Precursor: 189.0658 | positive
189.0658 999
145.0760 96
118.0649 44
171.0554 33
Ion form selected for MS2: [M+H]+. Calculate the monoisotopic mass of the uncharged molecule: 188.0586. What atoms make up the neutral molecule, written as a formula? C10H8N2O2. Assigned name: 3-(1H-pyrazol-1-yl)benzoic acid. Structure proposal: O=C(O)c1cccc(-n2cccn2)c1. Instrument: Orbitrap ID-X. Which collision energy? NCE 20.
